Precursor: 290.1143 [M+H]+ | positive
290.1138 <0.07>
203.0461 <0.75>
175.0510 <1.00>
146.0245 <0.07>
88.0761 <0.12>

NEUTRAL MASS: 289.1063
CANDIDATE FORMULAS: C14H15N3O4 (+2.7 ppm), C12H20NO5P (-3.1 ppm), C9H15F4N3O3 (+7.2 ppm); 33 CHNOPSFCl formulas within 10 ppm
FORMULA: C14H15N3O4
PRECURSOR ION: C14H16N3O4+
GROUPS: amide; benzene ring; morpholine; pyrimidine
SMILES: O=C(Cn1c(=O)[nH]c2ccccc2c1=O)N1CCOCC1
NAME: 3-[2-(morpholin-4-yl)-2-oxoethyl]-1,2,3,4-tetrahydroquinazoline-2,4-dione
INSTRUMENT: Bruker timsTOF Pro 2
COLLISION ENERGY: 20 eV
CCS: 160.9
